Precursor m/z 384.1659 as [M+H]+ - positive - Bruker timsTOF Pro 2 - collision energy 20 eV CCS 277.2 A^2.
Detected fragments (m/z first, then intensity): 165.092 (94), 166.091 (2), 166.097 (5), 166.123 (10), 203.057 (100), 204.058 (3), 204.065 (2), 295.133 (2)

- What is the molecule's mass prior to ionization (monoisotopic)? 383.1594
- Formula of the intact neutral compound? C19H21N5O4
- Main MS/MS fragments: 203.057 C9H7N4O2+, 166.123 C10H16NO+, 165.092 C10H13O2+
- Proposed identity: N-[1-(2,4-dimethoxyphenyl)ethyl]-5-methyl-1-(6-oxo-1,6-dihydropyridazin-3-yl)-1H-pyrazole-4-carboxamide
- Connectivity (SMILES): COc1ccc(C(C)NC(=O)c2cnn(-c3ccc(=O)[nH]n3)c2C)c(OC)c1
